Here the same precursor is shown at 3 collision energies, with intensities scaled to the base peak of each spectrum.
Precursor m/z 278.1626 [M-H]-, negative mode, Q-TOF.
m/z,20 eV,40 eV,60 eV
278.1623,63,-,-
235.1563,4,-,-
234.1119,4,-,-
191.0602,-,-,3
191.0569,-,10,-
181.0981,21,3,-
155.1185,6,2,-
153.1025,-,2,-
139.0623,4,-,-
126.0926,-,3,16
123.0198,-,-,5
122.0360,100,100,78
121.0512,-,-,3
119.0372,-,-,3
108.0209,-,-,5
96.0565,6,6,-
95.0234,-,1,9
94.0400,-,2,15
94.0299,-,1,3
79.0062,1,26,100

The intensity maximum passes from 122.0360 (C5H4N3O-) at low energy to 79.0062 (C4HNO-) at high energy.
FRAGMENTS: 191.0569 C8H7N4O2-, 181.0981 C9H13N2O2-, 126.0926 C7H12NO-, 122.0360 C5H4N3O-, 94.0400 C4H4N3-, 79.0062 C4HNO-
FORMULA: C13H21N5O2
SMILES: CC(C)CC1C(=O)NCCN1C(=O)Cc1cnnn1C
